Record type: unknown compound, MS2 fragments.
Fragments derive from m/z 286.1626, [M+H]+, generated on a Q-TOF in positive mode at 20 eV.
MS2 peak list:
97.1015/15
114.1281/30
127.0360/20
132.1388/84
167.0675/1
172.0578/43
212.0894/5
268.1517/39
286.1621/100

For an [M+H]+ ion, the uncharged species has mass 286.1626 - 1.0073 = 285.1553 Da.
Mass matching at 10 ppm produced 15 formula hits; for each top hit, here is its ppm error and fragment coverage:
C10H19N7O3 +1.4 ppm, 56%
C15H21F2NO2 +4.5 ppm, 100%
C9H23N3O7 +6.0 ppm, 66%
The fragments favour C15H21F2NO2 (+4.5 ppm; RDBE 5).
Fragment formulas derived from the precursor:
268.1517 C15H20F2NO+, loss of water (H2O)
212.0894 C11H12F2NO+, loss of C4H10O
172.0578 C8H8F2NO+, loss of C7H14O
132.1388 C7H18NO+, loss of C8H4F2O
127.0360 C7H5F2+, loss of C8H17NO2
114.1281 C7H16N+, loss of C8H6F2O2
97.1015 C7H13+, loss of C8H9F2NO2
Assigned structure Fc1ccc(CC(=O)NC(CO)CC(C)(C)C)cc1F; molecular formula C15H21F2NO2.
